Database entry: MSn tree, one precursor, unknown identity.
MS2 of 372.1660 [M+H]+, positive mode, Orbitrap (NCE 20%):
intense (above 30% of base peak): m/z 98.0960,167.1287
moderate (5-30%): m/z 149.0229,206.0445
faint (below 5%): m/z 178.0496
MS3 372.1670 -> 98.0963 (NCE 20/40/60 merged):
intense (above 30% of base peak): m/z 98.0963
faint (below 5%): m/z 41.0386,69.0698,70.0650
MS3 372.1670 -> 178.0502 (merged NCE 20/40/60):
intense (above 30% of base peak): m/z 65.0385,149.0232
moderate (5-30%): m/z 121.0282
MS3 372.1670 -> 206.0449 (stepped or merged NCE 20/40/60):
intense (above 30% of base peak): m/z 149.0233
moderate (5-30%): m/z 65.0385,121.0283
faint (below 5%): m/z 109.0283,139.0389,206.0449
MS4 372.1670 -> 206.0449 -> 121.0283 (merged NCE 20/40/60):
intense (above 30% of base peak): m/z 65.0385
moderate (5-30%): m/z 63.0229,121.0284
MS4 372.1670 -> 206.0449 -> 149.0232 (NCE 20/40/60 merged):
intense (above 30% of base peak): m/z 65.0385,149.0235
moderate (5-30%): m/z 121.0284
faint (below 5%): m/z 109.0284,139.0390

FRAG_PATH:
C18H22N5O4+ -(C12H10N4O4)-> C6H12N+
C18H22N5O4+ -(C9H14N4O)-> C9H8NO3+
C18H22N5O4+ -(C8H14N4)-> C10H8NO4+ -(C3H3NO2)-> C7H5O2+
C18H22N5O4+ -(C8H14N4)-> C10H8NO4+ -(C2H3NO)-> C8H5O3+
1. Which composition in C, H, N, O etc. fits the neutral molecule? C18H21N5O4
2. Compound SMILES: O=C(NCC(=O)N1CCC(Cn2ccnn2)CC1)c1ccc2c(c1)OCO2
